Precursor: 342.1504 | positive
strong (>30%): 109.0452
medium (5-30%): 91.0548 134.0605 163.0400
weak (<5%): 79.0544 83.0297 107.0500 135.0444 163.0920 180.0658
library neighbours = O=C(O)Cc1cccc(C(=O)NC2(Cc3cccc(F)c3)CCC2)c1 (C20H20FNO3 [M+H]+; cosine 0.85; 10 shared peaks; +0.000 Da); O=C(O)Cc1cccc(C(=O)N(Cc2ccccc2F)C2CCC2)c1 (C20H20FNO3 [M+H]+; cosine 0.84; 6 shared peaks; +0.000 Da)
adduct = [M+H]+
formula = C20H20FNO3
fragments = 163.0400 C9H7O3+; 134.0605 C8H8NO+; 109.0452 C7H6F+
groups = carboxylic acid, amide, benzene ring, aryl fluoride
smiles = OC(=O)Cc1cccc(C(=O)NCC2(c3ccc(F)cc3)CCC2)c1
instrument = Bruker timsTOF Pro 2
collision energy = 40 eV
ccs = 181.7
